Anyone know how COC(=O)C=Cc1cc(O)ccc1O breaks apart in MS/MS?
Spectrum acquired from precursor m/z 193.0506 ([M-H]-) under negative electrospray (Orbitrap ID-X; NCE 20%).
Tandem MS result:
mass	Abund	annotation
117.0346	24	C8H5O-
133.0295	148	C8H5O2-
161.0246	999	C9H5O3-
193.0508	193	C10H9O4-
